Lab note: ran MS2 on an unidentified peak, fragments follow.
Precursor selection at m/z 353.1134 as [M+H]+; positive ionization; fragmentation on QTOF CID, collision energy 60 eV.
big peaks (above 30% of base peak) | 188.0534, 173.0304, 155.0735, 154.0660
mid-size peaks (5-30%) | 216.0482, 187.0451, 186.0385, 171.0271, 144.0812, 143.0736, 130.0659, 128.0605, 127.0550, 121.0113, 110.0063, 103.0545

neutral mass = 352.1057
formula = C17H18F2N2O2S
name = 6,6-difluoro-4-[2-(1H-pyrrol-1-yl)-4H,5H,6H-cyclopenta[b]thiophene-3-carbonyl]-1,4-oxazepane
smiles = O=C(c1c(-n2cccc2)sc2c1CCC2)N1CCOCC(F)(F)C1
